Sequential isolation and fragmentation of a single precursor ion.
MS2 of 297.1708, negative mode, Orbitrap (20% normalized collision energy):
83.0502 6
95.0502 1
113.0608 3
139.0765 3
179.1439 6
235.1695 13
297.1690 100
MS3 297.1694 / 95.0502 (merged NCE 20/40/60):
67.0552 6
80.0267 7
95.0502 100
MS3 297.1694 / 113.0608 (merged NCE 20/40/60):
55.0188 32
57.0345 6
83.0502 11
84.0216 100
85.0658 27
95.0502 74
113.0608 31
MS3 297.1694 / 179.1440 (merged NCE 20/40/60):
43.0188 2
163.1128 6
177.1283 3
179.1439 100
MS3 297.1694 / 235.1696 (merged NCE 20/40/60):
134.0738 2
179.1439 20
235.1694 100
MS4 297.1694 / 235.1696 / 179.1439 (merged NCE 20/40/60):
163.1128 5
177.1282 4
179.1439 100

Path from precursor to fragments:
C16H25O5-, minus C10H18O4 gives C6H7O-
C16H25O5-, minus C10H16O3 gives C6H9O2-
C16H25O5-, minus C4H6O4 gives C12H19O-
C16H25O5-, minus CH2O3 gives C15H23O2-, minus C3H4O gives C12H19O-
- State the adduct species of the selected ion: [M-H]-
- Neutral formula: C16H26O5
- What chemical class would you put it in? Fatty Acyls / Fatty acids and conjugates
- Which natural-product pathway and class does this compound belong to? Fatty acids / Eicosanoids
- Which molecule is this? 4-Epi-7-epi-brefeldin A seco-acid
- Connectivity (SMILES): CC(O)CCCC=CC1CC(O)CC1C(O)C=CC(=O)O
- It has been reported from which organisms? Penicillium dodgei
